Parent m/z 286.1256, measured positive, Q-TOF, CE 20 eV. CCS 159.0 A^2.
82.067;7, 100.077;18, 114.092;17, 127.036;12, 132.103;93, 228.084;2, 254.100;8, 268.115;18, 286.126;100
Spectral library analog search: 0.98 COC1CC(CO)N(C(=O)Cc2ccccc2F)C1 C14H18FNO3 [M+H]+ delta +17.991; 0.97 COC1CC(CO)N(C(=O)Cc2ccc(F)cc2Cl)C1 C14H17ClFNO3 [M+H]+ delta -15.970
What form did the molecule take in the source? [M+H]+
Formula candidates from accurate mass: C14H17F2NO3 (+2.4 ppm), C11H22Cl2FN3 (+3.0 ppm), C12H19F4NS (+3.1 ppm), C9H18ClF2N5O (+5.4 ppm), C11H21F2NO3S (-9.5 ppm); 24 CHNOPSFCl formulas within 10 ppm
State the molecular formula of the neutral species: C14H17F2NO3
What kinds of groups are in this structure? amide, alcohol, methoxy, benzene ring, pyrrolidine, aryl fluoride
Report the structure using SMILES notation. COC1CC(CO)N(C(=O)Cc2c(F)cccc2F)C1
